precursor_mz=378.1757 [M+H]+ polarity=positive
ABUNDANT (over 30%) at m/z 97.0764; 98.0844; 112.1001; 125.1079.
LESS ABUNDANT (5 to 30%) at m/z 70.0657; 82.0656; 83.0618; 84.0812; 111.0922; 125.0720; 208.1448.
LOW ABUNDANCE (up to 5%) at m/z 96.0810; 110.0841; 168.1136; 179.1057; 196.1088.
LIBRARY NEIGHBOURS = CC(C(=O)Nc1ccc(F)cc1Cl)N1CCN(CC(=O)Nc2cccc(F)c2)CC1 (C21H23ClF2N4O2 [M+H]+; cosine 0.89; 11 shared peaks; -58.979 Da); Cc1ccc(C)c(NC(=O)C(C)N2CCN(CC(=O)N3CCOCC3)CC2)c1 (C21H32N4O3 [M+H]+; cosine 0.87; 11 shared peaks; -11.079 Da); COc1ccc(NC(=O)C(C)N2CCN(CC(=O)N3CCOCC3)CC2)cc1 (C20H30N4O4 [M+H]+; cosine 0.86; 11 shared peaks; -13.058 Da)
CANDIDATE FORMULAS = C15H22F3N5O3 (+2.5 ppm), C16H29FN3O2PS (-4.7 ppm), C11H29Cl2N7O3 (-6.5 ppm), C13H22ClF2N9 (+7.8 ppm), C16H28ClN3O5 (-8.8 ppm); 74 CHNOPSFCl formulas within 10 ppm
FORMULA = C15H22F3N5O3
SMILES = Cc1cc(CN2CCN(C(C)C(=O)NC(=O)NCC(F)(F)F)CC2)no1
INSTRUMENT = Bruker timsTOF Pro 2
COLLISION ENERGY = 60 eV
CCS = 188.9
